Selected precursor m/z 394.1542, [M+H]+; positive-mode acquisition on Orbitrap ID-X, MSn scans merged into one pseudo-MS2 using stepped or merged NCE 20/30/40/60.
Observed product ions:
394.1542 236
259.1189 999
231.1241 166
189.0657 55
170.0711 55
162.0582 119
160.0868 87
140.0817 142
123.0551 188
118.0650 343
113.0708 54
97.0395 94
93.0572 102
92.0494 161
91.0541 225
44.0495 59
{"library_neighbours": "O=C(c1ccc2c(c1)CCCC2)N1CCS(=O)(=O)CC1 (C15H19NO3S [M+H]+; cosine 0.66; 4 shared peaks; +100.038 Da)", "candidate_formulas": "C17H23N5O4S (-0.4 ppm), C11H22F3N5O7 (-0.5 ppm), C16H25ClFN3O5 (+0.6 ppm), C11H26Cl2FN7O3 (+2.8 ppm), C17H26ClF2N3OS (+4.1 ppm); 62 CHNOPSFCl formulas within 5 ppm", "formula": "C17H23N5O4S", "precursor_ion": "C17H24N5O4S+", "smiles": "CC1N=C(C(=O)NCCN2CCS(=O)(=O)CC2)NN(c2ccccc2)C1=O"}
